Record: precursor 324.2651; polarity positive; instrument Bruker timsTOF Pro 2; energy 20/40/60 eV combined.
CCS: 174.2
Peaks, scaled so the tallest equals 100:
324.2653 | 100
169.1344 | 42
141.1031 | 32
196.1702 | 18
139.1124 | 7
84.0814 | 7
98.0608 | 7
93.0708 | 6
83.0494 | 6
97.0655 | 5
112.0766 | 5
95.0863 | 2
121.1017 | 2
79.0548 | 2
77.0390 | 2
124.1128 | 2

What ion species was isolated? [M+H]+. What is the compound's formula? C18H33N3O2. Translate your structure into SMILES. CC1(C)C(NCCCN2CCCC(C(N)=O)C2)C2CCCOC21.
